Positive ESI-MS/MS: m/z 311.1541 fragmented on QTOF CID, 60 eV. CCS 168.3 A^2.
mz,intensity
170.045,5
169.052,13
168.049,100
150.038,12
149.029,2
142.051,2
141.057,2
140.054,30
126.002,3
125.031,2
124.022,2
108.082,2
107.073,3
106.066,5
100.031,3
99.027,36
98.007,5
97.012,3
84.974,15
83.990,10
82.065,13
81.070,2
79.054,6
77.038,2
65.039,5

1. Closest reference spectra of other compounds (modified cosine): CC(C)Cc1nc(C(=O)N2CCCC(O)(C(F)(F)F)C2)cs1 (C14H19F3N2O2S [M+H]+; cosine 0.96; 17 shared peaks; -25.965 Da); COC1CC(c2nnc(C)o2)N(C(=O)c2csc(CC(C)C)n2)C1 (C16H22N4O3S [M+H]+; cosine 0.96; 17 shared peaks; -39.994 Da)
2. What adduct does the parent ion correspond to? [M+H]+
3. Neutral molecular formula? C14H22N4O2S
4. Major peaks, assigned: 168.049 C8H10NOS+, 140.054 C7H10NS+, 82.065 C5H8N+
5. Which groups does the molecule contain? amide, urea, piperidine, thiazole
6. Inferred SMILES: CC(C)Cc1nc(C(=O)N2CCC(NC(N)=O)CC2)cs1
